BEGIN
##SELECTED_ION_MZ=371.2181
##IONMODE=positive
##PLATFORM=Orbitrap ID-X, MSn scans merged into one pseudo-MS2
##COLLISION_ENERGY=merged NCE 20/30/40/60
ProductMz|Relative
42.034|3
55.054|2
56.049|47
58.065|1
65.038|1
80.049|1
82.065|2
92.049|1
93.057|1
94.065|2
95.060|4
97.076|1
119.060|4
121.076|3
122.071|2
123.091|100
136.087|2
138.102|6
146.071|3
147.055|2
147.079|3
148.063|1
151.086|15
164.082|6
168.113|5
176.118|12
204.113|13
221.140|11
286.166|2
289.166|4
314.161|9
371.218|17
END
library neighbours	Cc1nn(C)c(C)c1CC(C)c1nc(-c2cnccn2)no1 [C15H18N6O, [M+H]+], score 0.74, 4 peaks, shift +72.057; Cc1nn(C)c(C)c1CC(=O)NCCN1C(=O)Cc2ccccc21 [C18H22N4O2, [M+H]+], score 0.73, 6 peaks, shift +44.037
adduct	[M+H]+
formula	C19H26N6O2
smiles	Cc1nn(C)c(C)c1CC(=O)NC1CC(=O)N(C2CC2)C1c1ccnn1C
